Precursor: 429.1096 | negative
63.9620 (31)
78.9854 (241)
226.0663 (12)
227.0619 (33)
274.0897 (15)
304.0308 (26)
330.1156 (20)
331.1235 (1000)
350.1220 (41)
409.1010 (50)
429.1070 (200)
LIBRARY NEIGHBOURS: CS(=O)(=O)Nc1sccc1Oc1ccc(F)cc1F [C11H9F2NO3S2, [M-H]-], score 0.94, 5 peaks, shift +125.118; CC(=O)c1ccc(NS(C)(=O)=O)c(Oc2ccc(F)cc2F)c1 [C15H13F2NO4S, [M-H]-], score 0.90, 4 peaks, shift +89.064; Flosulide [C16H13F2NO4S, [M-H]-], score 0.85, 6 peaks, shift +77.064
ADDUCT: [M-H]-
CANDIDATE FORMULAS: C22H20F2N2O3S (+1.4 ppm), C14H27N2O9PS (-1.4 ppm), C23H13F3N6 (+3.5 ppm), C16H22F4N2O5S (-3.9 ppm); 133 CHNOPSFCl formulas within 5 ppm
FORMULA: C22H20F2N2O3S
FRAGMENTS: 409.1010 C22H18FN2O3S-; 78.9854 CH3O2S-; 63.9620 O2S-
RDBE: 13
NAME: N-(2,4-difluorophenyl)-4-[(2-methylbenzyl)(methylsulfonyl)amino]benzamide
SMILES: Cc1ccccc1CN(c1ccc(C(=O)Nc2ccc(F)cc2F)cc1)S(C)(=O)=O
INSTRUMENT: Orbitrap ID-X
COLLISION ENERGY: 20% (normalized)
